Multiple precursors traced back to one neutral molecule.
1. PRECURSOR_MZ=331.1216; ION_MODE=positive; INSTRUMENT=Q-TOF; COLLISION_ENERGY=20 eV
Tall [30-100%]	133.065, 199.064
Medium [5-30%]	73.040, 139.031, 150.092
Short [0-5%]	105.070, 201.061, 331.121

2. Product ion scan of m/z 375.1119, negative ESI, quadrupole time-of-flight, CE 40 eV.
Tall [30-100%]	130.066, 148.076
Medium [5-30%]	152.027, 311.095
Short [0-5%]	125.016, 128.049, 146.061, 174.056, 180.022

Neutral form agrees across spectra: 330.1143 from 331.1216 as [M+H]+, 330.1137 from 375.1119 as [M+HCOO]-.
Question: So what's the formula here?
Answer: C18H19ClN2O2
Question: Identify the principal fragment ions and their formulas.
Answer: from the [M+H]+ precursor, 199.064 C9H12ClN2O+; 150.092 C9H12NO+; 139.031 C8H8Cl+; 133.065 C9H9O+; 73.040 C2H5N2O+
Question: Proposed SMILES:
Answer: Cc1cc(CNC(=O)NC2c3ccccc3CC2O)ccc1Cl
